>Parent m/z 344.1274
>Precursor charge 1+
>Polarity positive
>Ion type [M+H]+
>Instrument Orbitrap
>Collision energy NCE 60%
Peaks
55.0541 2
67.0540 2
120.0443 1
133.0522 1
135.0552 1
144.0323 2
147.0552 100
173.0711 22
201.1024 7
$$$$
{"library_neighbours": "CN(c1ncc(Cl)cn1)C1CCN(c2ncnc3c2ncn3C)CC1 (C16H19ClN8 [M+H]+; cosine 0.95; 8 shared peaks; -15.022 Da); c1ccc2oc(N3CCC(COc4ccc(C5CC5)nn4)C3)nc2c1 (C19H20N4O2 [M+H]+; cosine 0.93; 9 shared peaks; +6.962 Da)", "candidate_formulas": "C17H18ClN5O (+0.4 ppm), C13H23ClFNO6 (+1.0 ppm), C13H27FNO2PS2 (-1.1 ppm), C17H20F3NOS (-4.8 ppm); 36 CHNOPSFCl formulas within 5 ppm", "formula": "C17H18ClN5O", "fragments": "201.1024 C12H13N2O+, 173.0711 C10H9N2O+, 147.0552 C8H7N2O+", "rdbe": "11", "smiles": "CN(c1ncc(Cl)cn1)C1CCN(c2nc3ccccc3o2)CC1"}
